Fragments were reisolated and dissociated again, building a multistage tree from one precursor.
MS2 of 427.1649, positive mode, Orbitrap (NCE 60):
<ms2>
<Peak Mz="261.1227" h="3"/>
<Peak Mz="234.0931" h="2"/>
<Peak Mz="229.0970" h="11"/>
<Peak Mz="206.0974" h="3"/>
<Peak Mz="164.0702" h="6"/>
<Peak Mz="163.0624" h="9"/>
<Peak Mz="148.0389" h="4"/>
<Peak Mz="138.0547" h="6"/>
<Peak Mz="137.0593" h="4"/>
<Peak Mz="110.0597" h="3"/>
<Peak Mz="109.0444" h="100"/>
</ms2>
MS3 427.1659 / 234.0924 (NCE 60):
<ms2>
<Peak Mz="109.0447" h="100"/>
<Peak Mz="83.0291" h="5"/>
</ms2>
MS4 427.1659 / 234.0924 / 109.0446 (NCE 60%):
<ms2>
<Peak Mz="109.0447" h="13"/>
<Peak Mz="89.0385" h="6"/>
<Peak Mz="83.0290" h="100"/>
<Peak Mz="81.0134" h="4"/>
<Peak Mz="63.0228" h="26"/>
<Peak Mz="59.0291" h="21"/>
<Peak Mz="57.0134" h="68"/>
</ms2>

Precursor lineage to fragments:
C23H24FN2O5+, minus C10H11NO3 gives C13H13FNO2+, minus C6H7NO2 gives C7H6F+
ADDUCT	[M+H]+
FORMULA	C23H23FN2O5
SMILES	COc1ccc(NC(=O)Cn2cc(OCc3ccccc3F)c(=O)cc2C)c(OC)c1
